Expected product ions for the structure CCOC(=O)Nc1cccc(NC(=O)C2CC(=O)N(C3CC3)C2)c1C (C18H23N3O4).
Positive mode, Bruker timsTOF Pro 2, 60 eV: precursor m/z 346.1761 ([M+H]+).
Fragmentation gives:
big peaks [above 30% of base peak]:
70.0652 [C4H8N+], 104.0495 [C7H6N+], 106.0652 [C7H8N+], 147.0567 [C8H7N2O+]
mid-size peaks [5-30%]:
77.0387 [C6H5+], 79.0541 [C6H7+], 94.0655 [C6H8N+], 96.0813 [C6H10N+], 132.0436, 143.0733 [C10H9N+], 144.0814 [C10H10N+], 146.0598 [C9H8NO+], 149.0716 [C8H9N2O+], 150.0559 [C8H8NO2+], 161.0725 [C9H9N2O+], 172.0757 [C11H10NO+], 175.0512 [C9H7N2O2+], 175.0899 [C10H11N2O+], 185.0718 [C11H9N2O+], 187.0866 [C11H11N2O+]
